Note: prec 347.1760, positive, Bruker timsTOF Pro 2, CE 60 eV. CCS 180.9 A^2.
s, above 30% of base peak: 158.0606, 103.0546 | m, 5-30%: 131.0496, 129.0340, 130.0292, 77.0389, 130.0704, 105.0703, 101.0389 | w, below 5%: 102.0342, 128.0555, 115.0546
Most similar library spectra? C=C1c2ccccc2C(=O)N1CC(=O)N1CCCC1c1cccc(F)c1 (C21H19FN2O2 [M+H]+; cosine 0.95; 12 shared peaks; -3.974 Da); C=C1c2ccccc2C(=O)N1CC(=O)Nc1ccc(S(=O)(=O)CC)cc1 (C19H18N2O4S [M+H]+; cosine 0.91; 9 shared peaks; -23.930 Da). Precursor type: [M+H]+. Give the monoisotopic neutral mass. 346.1681. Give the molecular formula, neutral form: C22H22N2O2. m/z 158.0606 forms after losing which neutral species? C12H15NO. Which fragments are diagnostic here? 77.0389 = phenyl. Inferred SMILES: C=C1c2ccccc2C(=O)N1CC(=O)N1CCCC1c1cccc(C)c1. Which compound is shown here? 3-methylidene-2-{2-[2-(3-methylphenyl)pyrrolidin-1-yl]-2-oxoethyl}-2,3-dihydro-1H-isoindol-1-one.
